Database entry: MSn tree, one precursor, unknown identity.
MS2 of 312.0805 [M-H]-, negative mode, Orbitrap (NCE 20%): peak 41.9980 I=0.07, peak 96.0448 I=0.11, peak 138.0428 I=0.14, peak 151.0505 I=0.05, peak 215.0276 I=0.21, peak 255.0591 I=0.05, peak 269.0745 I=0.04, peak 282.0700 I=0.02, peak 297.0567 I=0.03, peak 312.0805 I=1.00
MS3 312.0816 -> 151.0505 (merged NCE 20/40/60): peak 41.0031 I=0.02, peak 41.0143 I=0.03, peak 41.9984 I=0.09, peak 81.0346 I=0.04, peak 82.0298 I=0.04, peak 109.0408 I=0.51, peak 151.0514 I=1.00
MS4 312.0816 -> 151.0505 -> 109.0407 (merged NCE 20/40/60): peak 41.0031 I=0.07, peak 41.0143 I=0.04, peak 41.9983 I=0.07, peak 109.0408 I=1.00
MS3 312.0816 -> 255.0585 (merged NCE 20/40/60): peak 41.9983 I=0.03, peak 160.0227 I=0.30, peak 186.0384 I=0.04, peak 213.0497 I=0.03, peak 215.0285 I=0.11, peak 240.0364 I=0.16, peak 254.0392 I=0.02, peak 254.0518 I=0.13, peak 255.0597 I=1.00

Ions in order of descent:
C16H14N3O2S- -(C9H7NS)-> C7H7N2O2- -(C2H2O)-> C5H5N2O-
C16H14N3O2S- -(C2H3NO)-> C14H11N2OS-
1. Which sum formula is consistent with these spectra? C16H15N3O2S
2. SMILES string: Cc1noc(C)c1C(=O)NCc1ccnc(-c2cccs2)c1
